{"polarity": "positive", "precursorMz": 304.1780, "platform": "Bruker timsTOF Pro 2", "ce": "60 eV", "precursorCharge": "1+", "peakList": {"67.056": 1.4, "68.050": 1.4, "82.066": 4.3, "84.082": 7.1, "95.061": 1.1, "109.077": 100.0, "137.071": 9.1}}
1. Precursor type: [M+H]+
2. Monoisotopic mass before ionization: 303.1695
3. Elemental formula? C15H21N5O2
4. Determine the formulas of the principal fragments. 137.071 C7H9N2O+, 109.077 C6H9N2+, 84.082 C5H10N+, 82.066 C5H8N+
5. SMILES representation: Cc1cc(CC(=O)NC2CCCC2Oc2cn[nH]c2)n(C)n1
